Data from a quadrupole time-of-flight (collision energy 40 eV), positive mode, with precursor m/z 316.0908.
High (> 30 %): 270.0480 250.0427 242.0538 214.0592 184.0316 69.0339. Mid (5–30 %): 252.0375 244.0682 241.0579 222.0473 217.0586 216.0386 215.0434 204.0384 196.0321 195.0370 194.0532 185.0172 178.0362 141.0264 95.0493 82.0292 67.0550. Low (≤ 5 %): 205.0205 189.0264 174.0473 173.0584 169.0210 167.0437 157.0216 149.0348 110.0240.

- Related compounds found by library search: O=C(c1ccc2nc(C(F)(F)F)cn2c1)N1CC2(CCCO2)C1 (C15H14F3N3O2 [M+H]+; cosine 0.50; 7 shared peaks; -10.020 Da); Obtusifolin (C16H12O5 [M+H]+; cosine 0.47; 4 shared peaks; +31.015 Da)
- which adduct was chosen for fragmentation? [M+H]+
- Which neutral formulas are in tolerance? C13H12F3N3O3 (+1.4 ppm), C13H15F2N3O2S (-5.7 ppm), C12H20Cl2FNO3 (+9.8 ppm); 56 CHNOPSFCl formulas within 10 ppm
- Which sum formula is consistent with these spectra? C13H12F3N3O3
- Proposed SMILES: FC(F)(F)c1ccc(-c2noc(CC3CCOC3)n2)c(=O)[nH]1
- Name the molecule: 3-{5-[(oxolan-3-yl)methyl]-1,2,4-oxadiazol-3-yl}-6-(trifluoromethyl)-1,2-dihydropyridin-2-one
